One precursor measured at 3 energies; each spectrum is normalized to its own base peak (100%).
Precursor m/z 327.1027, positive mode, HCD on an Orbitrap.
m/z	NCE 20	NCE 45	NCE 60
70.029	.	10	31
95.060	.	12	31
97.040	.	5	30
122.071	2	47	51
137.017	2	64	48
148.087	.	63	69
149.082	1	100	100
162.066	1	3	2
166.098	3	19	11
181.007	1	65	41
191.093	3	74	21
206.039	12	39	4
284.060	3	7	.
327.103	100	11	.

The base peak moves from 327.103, C15H15N6OS+, at the lowest energy to 149.082, C7H9N4+, at the highest.
{"adduct": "[M+H]+", "fragments": "206.039 C9H8N3OS+, 191.093 C9H11N4O+, 149.082 C7H9N4+, 148.087 C8H10N3+, 137.017 C6H5N2S+, 122.071 C6H8N3+, 95.060 C5H7N2+, 70.029 C3H4NO+", "formula": "C15H14N6OS", "smiles": "c1cncc(N2CCN(C(=O)c3nc4cnccc4s3)CC2)n1"}
